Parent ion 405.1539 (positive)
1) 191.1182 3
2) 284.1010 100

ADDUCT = [M+H]+
NEUTRAL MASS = 404.1460
CANDIDATE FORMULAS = C20H19F3N4O2 (+1.5 ppm), C17H35Cl2O2PS (-1.5 ppm), C14H30ClN2O7P (-3.2 ppm), C14H30ClFN4O2S2 (-4.1 ppm); 151 CHNOPSFCl formulas within 10 ppm
FORMULA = C20H19F3N4O2
FRAGMENTS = 284.1010 C13H13F3N3O+; 191.1182 C11H15N2O+
GROUPS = amide; secondary amine; benzene ring; trifluoromethyl
SMILES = CC(C)(NCc1nc(-c2cccc(C(F)(F)F)c2)no1)C(=O)Nc1ccccc1
INSTRUMENT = Bruker timsTOF Pro 2
COLLISION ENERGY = 20 eV
CCS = 196.2
